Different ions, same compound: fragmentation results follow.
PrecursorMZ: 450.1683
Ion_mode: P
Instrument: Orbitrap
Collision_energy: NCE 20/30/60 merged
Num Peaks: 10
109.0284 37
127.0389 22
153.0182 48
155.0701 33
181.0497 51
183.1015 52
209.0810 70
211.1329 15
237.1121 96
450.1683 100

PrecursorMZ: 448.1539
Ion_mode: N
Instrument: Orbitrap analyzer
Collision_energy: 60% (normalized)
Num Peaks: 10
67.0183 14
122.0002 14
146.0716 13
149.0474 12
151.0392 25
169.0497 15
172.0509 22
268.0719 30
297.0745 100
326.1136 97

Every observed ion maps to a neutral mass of 449.1610 from 450.1683 as [M+H]+, 449.1612 from 448.1539 as [M-H]-.
{"formula": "C21H27N3O6S", "fragments": "from the [M+H]+ precursor, 237.1121 C13H17O4+; 211.1329 C12H19O3+; 209.0810 C11H13O4+; 183.1015 C10H15O3+", "smiles": "c1cc(NC(=O)c2cc(OCC)c(OCC)c(OCC)c2)cc2c1N(C)S(=O)(=O)N2C"}
